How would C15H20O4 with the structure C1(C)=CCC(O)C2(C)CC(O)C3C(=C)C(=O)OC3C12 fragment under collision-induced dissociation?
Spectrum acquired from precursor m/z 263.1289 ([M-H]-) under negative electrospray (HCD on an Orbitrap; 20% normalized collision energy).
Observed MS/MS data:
ms2 <- data.frame(Mz = c(263.127, 219.138, 201.128, 190.099, 245.117),
  h = c(999, 363, 227, 114, 72),
  ann = c("C15H19O4-", "C14H19O2-", "C14H17O-", "C12H14O2-", "C15H17O3-"))
